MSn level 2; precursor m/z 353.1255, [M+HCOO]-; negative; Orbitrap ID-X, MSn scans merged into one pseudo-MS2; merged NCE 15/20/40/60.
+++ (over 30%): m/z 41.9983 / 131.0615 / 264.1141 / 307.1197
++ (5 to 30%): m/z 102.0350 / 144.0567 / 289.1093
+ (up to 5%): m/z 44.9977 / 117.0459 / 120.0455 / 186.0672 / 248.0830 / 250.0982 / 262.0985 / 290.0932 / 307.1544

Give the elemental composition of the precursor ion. C18H17N4O4-
Which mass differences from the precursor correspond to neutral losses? CH2O2 (formic acid from the adduct) to 307.1197
What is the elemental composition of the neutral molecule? C17H16N4O2
Note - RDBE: 12
Structure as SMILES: NC(=O)Cn1c(CNC(=O)c2ccccc2)nc2ccccc21
